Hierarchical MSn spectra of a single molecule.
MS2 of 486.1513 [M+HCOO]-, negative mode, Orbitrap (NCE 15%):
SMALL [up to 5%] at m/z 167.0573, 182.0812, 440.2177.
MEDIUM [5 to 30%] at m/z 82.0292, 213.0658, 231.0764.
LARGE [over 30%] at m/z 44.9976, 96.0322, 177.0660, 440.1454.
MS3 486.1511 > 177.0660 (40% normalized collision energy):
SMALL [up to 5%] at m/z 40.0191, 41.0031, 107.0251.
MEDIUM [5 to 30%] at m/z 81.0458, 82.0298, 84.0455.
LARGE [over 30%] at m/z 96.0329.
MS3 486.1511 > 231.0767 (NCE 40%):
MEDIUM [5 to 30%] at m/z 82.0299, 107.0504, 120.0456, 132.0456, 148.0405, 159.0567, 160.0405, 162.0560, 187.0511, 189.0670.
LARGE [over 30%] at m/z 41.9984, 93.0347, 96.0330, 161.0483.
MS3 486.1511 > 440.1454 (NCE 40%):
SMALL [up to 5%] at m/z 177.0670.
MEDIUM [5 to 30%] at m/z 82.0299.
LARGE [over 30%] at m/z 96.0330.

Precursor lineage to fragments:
C23H24N3O9- -(C14H15NO7)-> C9H9N2O2-
C23H24N3O9- -(C11H13NO6)-> C12H11N2O3-
C23H24N3O9- -(CH2O2)-> C22H22N3O7-
Q: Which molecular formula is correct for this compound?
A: C22H23N3O7
Q: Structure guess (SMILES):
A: COc1cc(NC(=O)C2C3C=CC4(CN(c5cc(C)on5)C(=O)C24)O3)cc(OC)c1OC
